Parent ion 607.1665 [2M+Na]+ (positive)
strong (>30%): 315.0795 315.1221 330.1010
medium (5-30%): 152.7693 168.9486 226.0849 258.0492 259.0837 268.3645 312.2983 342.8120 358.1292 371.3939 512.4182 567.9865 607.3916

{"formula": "C14H16N2O3S", "smiles": "C=C(C)CSc1nnc(-c2ccc(OC)c(OC)c2)o1", "instrument": "Bruker timsTOF Pro 2", "collision_energy": "20 eV", "ccs": "297.1"}
